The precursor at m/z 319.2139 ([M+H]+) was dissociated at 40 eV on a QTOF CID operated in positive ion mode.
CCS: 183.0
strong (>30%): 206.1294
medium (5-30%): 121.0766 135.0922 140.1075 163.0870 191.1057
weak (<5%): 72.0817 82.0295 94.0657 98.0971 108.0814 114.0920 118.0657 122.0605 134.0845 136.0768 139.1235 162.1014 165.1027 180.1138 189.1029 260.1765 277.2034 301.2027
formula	C17H26N4O2
smiles	CC(=O)N1CCN(C(=O)c2cnc(C(C)(C)C)nc2)C(C)(C)C1
name	1-[4-(2-tert-butylpyrimidine-5-carbonyl)-3,3-dimethylpiperazin-1-yl]ethan-1-one
